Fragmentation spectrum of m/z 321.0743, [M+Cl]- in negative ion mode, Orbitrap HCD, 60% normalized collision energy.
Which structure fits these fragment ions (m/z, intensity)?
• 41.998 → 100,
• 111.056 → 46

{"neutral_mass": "286.1053", "formula": "C13H18O7"}
